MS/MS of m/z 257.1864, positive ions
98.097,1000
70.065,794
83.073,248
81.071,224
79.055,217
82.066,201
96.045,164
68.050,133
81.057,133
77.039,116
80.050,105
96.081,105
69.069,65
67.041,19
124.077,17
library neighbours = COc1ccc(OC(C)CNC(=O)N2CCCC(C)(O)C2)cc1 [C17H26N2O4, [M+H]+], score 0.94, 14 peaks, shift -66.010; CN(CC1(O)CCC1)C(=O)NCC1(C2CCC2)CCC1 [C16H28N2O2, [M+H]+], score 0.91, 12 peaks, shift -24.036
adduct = [M+H]+
candidate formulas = C13H24N2O3 (+1.7 ppm), C11H21FN6 (-8.0 ppm), C13H24F4 (-8.9 ppm)
formula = C13H24N2O3
precursor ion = C13H25N2O3+
fragments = 98.097 C6H12N+; 83.073 C5H9N+; 81.071 C6H9+; 79.055 C6H7+; 70.065 C4H8N+
smiles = C1N(C(=O)NC2CCCOCC2)CCCC1(C)O
instrument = Bruker timsTOF Pro 2
collision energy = 60 eV
ccs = 157.4
